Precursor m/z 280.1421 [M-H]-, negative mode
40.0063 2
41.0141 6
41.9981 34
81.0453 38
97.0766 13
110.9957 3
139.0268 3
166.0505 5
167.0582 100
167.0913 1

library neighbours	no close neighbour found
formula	C12H19N5O3
precursor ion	C12H18N5O3-
fragments	110.9957 C4HNO3-; 41.9981 CNO-
diagnostic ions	41.9981 = cyanate
smiles	C1CCN(C(=O)c2nnn(C(C)(C)C)n2)C(C(=O)O)C1
instrument	Orbitrap ID-X
collision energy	NCE 60%
